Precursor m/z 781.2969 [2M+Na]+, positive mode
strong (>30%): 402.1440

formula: C21H21N3O4
precursor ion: C42H42N6NaO8+
instrument: Bruker timsTOF Pro 2
collision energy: 40 eV
ccs: 290.4
